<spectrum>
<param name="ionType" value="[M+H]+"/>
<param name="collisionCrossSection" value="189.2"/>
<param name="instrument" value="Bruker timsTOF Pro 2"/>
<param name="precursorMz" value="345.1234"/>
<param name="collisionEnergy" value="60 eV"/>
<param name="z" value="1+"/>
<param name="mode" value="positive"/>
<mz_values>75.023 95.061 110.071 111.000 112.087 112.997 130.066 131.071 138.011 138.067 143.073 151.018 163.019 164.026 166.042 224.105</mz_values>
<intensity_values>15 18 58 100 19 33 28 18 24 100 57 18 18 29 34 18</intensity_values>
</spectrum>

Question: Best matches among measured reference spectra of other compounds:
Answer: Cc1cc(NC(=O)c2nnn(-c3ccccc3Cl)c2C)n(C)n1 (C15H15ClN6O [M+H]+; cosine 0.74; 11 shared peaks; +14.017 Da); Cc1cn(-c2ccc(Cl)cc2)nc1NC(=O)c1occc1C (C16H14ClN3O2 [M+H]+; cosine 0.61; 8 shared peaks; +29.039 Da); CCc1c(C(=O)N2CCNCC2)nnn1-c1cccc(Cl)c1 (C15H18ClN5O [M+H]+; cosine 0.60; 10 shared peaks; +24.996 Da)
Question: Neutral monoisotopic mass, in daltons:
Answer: 344.1152
Question: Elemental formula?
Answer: C16H17ClN6O
Question: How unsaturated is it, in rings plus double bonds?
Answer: 11
Question: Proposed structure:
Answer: CCc1c(C(=O)Nc2cc(C)nn2C)nnn1-c1cccc(Cl)c1
